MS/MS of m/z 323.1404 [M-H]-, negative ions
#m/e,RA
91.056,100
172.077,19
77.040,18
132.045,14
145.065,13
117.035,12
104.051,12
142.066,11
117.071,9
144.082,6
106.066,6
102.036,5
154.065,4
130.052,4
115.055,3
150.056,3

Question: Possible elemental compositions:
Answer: C19H20N2O3 (+0.9 ppm), C14H20F4N2O2 (+4.9 ppm), C12H25FN4OS2 (+7.1 ppm); 44 CHNOPSFCl formulas within 10 ppm
Question: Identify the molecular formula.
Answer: C19H20N2O3
Question: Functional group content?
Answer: carboxylic acid, urea, benzene ring
Question: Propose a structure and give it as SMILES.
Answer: O=C(NCc1cccc(C(=O)O)c1)NCC1CC1c1ccccc1
Question: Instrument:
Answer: Bruker timsTOF Pro 2
Question: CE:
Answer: 40 eV
Question: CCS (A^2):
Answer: 180.5
